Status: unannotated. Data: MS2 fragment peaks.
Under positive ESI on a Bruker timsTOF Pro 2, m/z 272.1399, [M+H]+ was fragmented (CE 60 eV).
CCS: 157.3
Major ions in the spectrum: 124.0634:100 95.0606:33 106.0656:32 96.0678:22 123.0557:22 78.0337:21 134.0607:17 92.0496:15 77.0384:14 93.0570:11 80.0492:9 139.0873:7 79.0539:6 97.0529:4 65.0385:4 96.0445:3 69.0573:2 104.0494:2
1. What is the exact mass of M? 271.1321
2. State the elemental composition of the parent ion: C15H18N3O2+
3. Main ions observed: 134.0607 C8H8NO+; 124.0634 C6H8N2O+; 123.0557 C6H7N2O+; 106.0656 C7H8N+; 96.0678 C5H8N2+; 95.0606 C5H7N2+; 92.0496 C6H6N+; 78.0337 C5H4N+
4. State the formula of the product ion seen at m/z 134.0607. C8H8NO+
5. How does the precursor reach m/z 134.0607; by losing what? C7H10N2O
6. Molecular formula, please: C15H17N3O2
7. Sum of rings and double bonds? 9
8. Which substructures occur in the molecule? amide, methoxy, pyridine
9. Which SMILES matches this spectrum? COc1ccc(C)nc1NC(=O)CCc1cccnc1
